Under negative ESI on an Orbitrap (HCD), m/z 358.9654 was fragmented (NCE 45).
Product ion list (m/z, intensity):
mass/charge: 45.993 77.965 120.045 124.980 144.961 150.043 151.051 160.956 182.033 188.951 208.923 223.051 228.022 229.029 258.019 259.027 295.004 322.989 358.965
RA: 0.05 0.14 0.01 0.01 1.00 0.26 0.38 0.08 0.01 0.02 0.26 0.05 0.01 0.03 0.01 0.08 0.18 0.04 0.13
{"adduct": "[M-H]-", "formula": "C13H10Cl2N2O4S", "smiles": "Cc1cc([N+](=O)[O-])ccc1NS(=O)(=O)c1cc(Cl)ccc1Cl"}
